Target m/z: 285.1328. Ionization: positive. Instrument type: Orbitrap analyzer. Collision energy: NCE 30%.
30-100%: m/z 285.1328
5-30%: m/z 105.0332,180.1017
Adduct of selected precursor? [M+Na]+
Neutral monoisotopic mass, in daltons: 262.1430
Formulas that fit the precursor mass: C10H19FN4O3 (-2.1 ppm), C13H18N4O2 (+2.3 ppm), C11H23N2O3P (-4.0 ppm), C13H26OS2 (+4.1 ppm); 5 CHNOPSFCl formulas within 5 ppm
What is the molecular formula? C13H18N4O2
Structure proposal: CC(C)(C)NC(=O)CCn1nc2ccccn2c1=O
